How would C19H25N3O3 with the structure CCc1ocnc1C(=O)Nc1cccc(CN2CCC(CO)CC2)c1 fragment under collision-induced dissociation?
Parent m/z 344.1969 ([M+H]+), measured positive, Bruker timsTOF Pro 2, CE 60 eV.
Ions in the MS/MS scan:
**abundant (over 30%)** 156.0817 [C11H10N+],129.0707 [C10H9+],146.0607 [C9H8NO+],131.0738 [C9H9N+],146.0974 [C10H12N+],130.0672 [C9H8N+],174.0920 [C11H12NO+],124.0404 [C6H6NO2+],167.0733,128.0589,141.0639
**less abundant (5 to 30%)** 159.0659,132.0454 [C8H6NO+],168.0797,158.0902
CCS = 181.5
